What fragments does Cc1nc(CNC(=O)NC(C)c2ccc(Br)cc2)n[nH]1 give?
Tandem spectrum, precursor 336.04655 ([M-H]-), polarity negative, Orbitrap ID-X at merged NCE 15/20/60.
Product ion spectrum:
# peak_mz,rel_int
41.01404,5
82.04053,16
95.04833,5
111.06707,100
137.04627,3
336.04587,9
